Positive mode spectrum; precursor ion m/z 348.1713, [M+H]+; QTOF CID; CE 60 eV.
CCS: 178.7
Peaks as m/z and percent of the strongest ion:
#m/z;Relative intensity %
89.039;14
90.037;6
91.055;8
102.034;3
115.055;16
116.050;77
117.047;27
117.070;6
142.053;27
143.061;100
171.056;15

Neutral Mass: 347.1634
Precursor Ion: C21H22N3O2+
Fragments: 171.056 C10H7N2O+; 143.061 C9H7N2+; 142.053 C9H6N2+; 116.050 C8H6N+; 115.055 C9H7+
Diagnostic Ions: 91.055 = benzyl/tropylium
Formula: C21H21N3O2
Rdbe: 13
Groups: amide, benzene ring, morpholine, pyrazole
Smiles: O=C(c1cccc(-n2cccn2)c1)N1CCOC(Cc2ccccc2)C1
Name: 2-benzyl-4-[3-(1H-pyrazol-1-yl)benzoyl]morpholine
